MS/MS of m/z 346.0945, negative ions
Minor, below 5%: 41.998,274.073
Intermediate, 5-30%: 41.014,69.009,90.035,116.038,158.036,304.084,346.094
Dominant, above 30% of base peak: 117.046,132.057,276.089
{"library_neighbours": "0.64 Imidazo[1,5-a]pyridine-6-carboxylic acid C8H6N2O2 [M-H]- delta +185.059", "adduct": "[M-H]-", "candidate_formulas": "C18H13N5O3 (-0.2 ppm), C17H21Cl2F2N (-0.4 ppm), C12H27Cl2N3S2 (-1.6 ppm), C15H14FN5O4 (-3.5 ppm), C15H20ClF2N3S (-4.8 ppm); 40 CHNOPSFCl formulas within 5 ppm", "formula": "C18H13N5O3", "fragments": "304.084 C16H10N5O2-; 158.036 C8H4N3O-; 132.057 C7H6N3-; 117.046 C7H5N2-; 116.038 C7H4N2-; 90.035 C6H4N-; 69.009 C2HN2O-; 41.014 CHN2-", "diagnostic_ions": "41.998 = cyanate", "smiles": "c1(C)nc(-c2cccc(NC(=O)c3ccc(-c4ncon4)cc3)c2)no1", "instrument": "Orbitrap ID-X, MSn scans merged into one pseudo-MS2", "collision_energy": "NCE 20/30/40/60 merged"}
